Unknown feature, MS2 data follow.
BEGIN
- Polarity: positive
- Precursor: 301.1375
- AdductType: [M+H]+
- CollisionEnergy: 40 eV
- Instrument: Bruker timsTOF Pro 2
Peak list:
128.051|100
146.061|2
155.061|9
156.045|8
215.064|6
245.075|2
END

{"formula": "C17H20N2OS", "groups": "amide, thioether, benzene ring, pyridine", "smiles": "CC1(C)CCN(C(=O)c2ccc3ccccc3n2)CCS1"}
